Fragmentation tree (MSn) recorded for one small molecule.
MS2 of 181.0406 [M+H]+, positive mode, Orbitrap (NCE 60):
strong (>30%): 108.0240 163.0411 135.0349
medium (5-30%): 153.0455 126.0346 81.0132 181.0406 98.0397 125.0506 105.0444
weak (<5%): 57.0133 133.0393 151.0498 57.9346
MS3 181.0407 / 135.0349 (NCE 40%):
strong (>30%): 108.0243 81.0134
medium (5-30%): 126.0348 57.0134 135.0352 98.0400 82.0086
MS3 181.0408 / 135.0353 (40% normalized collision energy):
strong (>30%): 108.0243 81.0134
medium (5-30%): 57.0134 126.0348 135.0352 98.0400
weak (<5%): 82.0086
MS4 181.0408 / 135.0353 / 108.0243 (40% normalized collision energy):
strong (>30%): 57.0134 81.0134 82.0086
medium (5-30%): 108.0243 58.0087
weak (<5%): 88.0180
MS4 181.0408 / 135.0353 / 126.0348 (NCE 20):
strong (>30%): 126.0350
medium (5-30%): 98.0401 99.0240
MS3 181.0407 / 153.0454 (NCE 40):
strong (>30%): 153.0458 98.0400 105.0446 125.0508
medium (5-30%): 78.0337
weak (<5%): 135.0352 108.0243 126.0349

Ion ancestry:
C8H6FN2O2+, minus CH2O2 gives C7H4FN2+, minus CHN gives C6H3FN+
C8H6FN2O2+, minus CO gives C7H6FN2O+
formula	C8H5FN2O2
smiles	O=C(O)c1cc(F)cc2[nH]cnc12
